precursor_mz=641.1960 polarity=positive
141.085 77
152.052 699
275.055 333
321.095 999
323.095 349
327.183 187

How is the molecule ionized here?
[2M+H]+
Elemental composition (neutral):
C16H17ClN2O3
Which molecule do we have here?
2-(3-chloro-2-ethoxyphenyl)-N-(5-methyl-6-oxo-1,6-dihydropyridin-3-yl)acetamide
Candidate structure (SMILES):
CCOc1c(Cl)cccc1CC(=O)Nc1c[nH]c(=O)c(C)c1
Instrument:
Bruker timsTOF Pro 2
CE:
stepped 20/60 eV
Collision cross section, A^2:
260.1
